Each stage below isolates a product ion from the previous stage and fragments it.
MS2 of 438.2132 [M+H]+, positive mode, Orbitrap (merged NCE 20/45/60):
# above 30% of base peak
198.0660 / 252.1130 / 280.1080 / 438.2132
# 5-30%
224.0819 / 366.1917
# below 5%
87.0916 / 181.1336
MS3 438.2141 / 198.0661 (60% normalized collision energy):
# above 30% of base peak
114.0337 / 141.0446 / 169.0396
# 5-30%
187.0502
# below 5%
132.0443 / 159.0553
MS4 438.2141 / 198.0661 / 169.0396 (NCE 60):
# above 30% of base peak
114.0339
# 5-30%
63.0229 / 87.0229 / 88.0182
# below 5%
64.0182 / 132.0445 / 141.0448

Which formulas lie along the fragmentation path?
C23H28N5O4+, minus C12H20N2O3 gives C11H8N3O+, minus CH3N gives C10H5N2O+
What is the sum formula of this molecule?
C23H27N5O4
Any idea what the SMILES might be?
CCOC(=O)N1CCN(C(=O)C2CCN(c3ncnc4c3oc3ccccc34)CC2)CC1
